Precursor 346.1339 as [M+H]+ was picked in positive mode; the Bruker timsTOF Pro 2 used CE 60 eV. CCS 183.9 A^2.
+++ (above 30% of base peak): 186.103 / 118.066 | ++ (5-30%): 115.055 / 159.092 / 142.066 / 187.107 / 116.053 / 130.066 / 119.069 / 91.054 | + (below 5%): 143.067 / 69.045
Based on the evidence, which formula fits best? C16H19N5O2S. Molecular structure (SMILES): CCn1cc(S(=O)(=O)Nc2cc(-c3ccccc3C)nn2C)cn1.
